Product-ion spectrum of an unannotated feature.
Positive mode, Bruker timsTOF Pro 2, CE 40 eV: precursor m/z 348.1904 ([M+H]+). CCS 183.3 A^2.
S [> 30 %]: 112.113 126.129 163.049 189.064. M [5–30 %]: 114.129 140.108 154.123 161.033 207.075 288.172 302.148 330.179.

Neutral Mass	347.1821
Fragments	163.049 C6H6F3N2+, 126.129 C8H16N+, 112.113 C7H14N+
Formula	C16H24F3N3O2
Groups	amide, alcohol, piperidine, pyrazole, trifluoromethyl
Smiles	CC1CC(C)CN(C(=O)Cn2cc(CCCO)c(C(F)(F)F)n2)C1
